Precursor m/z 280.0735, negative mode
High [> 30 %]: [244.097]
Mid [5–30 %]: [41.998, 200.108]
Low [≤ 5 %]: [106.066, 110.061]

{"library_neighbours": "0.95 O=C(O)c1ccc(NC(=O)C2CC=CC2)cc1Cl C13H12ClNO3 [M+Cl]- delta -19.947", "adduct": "[M+Cl]-", "neutral_mass": "245.1052", "formula": "C14H15NO3", "fragments": "244.097 C14H14NO3-; 200.108 C13H14NO-; 41.998 CNO-", "neutral_losses": "ClH (hydrogen chloride) to 244.097", "groups": "carboxylic acid, amide, benzene ring", "smiles": "N(C(=O)C1CC=CC1)c1ccc(C)c(C(=O)O)c1", "instrument": "Orbitrap ID-X", "collision_energy": "NCE 15/20/60 merged"}
